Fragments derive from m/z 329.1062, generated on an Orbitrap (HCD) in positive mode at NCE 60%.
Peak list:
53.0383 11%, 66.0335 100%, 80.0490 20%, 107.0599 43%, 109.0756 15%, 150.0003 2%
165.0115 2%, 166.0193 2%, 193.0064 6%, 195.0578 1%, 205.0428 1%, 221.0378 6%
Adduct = [M+H]+
Formula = C16H16N4O2S
Smiles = CCOc1ccc2nc(NC(=O)c3ncnc(C)c3C)sc2c1
